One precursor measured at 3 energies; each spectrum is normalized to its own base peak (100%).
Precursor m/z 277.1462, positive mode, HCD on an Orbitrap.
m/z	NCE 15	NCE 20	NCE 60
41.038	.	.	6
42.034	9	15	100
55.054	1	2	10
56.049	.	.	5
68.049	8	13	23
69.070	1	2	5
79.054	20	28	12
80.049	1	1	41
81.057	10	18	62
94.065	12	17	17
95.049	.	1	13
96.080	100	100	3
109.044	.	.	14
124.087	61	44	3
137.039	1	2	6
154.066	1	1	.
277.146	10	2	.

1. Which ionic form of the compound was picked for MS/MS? [M+H]+
2. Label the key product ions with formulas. 124.087 C6H10N3+; 109.044 C7H6F+; 68.049 C4H6N+
3. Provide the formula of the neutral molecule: C14H17FN4O
4. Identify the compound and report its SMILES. Cc1ccc(F)cc1C(=O)NC(C)(C)c1cn(C)nn1
